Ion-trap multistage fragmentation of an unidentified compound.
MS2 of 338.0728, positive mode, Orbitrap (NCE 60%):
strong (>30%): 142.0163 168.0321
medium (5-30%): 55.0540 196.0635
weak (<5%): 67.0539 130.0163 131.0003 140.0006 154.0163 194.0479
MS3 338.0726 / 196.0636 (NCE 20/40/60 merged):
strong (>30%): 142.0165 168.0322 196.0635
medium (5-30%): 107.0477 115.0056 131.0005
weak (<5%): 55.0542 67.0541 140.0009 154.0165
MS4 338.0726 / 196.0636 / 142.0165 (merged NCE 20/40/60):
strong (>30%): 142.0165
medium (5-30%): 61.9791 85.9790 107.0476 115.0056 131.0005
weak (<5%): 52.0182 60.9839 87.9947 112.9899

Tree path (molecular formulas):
C15H17ClN3O2S+, minus C6H6O2S gives C9H11ClN3+, minus C4H6 gives C5H5ClN3+
Q: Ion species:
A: [M+H]+
Q: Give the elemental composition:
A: C15H16ClN3O2S
Q: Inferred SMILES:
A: O=S(=O)(c1ccccc1)C1CCN(c2ncc(Cl)cn2)CC1
